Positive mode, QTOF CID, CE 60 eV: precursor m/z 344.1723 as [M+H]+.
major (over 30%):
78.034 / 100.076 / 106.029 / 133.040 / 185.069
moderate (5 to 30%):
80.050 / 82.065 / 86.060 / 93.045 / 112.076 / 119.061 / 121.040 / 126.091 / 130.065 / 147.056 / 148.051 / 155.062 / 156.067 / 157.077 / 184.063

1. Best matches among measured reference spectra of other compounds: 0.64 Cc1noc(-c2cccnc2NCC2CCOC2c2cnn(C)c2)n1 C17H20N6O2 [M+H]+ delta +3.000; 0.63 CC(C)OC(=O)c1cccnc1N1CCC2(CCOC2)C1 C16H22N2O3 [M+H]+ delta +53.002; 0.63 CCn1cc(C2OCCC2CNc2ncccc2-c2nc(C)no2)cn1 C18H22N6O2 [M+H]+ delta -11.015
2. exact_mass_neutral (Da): 343.1644
3. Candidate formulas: C17H21N5O3 (+1.7 ppm), C13H25F3N3O2P (+4.0 ppm), C12H30ClN5S2 (+5.6 ppm), C11H26ClN5O5 (+8.1 ppm), C15H20F3N5O (+8.8 ppm); 41 CHNOPSFCl formulas within 10 ppm
4. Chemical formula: C17H21N5O3
5. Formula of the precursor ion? C17H22N5O3+
6. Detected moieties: amide, pyridine, piperidine, morpholine
7. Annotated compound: 1-{6-[3-(3-methyl-1,2,4-oxadiazol-5-yl)pyridin-2-yl]-octahydro-2H-pyrido[4,3-b][1,4]oxazin-4-yl}ethan-1-one
8. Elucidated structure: CC(=O)N1CCOC2CCN(c3ncccc3-c3nc(C)no3)CC21
